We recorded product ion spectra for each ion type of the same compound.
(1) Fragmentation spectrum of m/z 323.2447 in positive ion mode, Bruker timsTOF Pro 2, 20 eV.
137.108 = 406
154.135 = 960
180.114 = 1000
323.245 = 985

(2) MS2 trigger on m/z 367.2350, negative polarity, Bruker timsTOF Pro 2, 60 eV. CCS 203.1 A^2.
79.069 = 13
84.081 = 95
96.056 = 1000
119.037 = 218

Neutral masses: 322.2374 from 323.2447 as [M+H]+; 322.2368 from 367.2350 as [M+HCOO]-.
formula: C17H30N4O2
fragments: from the [M+H]+ precursor, 180.114 C9H14N3O+, 154.135 C8H16N3+, 137.108 C8H13N2+
smiles: CC(C)Cn1ccnc1CNC(=O)NC1CC(C)(C)OC1(C)C
name: 3-{[1-(2-methylpropyl)-1H-imidazol-2-yl]methyl}-1-(2,2,5,5-tetramethyloxolan-3-yl)urea
